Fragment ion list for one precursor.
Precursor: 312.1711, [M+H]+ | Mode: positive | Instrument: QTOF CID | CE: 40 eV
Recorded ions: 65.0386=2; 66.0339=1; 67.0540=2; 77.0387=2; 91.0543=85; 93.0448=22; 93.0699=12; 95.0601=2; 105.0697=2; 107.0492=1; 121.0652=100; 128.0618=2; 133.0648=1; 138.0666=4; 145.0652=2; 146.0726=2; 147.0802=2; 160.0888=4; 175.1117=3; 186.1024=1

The [M+H]+ assignment implies a neutral mass of 312.1711 - 1.0073 = 311.1638 Da.
Candidates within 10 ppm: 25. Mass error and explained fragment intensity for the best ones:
C11H21N9S -0.8 ppm, 100%
C18H21N3O2 +1.4 ppm, 100%
C16H26NO3P -3.9 ppm, 100%
C16H20F3N3 +9.3 ppm, 100%
Fragment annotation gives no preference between C18H21N3O2 and C11H21N9S; C18H21N3O2 is the formula (+1.4 ppm, RDBE 10).
Identify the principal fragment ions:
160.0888 C9H10N3+, loss of C9H12O2
121.0652 C8H9O+, loss of C10H13N3O
93.0699 C7H9+, loss of C11H13N3O2
93.0448 C5H5N2+, loss of C13H17NO2
91.0543 C7H7+, loss of C11H15N3O2
Which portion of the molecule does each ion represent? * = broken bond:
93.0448 *c1cnc(C)cn1
Our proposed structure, COc1ccccc1C1(CNC(=O)c2cnc(C)cn2)CCC1, matches the formula C18H21N3O2.
